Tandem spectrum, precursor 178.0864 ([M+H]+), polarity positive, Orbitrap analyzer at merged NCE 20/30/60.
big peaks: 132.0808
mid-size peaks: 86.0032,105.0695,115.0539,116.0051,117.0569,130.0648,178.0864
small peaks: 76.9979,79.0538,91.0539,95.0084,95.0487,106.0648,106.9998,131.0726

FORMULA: C10H11NO2
NEUTRAL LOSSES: CH2O2 (formic acid (or H2O + CO)) to 132.0808
SMILES: O=C(O)C1CCNc2ccccc21
